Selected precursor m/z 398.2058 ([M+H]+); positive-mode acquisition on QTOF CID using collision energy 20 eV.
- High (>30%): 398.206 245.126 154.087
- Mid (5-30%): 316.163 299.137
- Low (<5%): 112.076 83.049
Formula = C20H26F3N3O2
Smiles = CC1CC1C(=O)NCCC(=O)N1CCN(Cc2ccc(C(F)(F)F)cc2)CC1
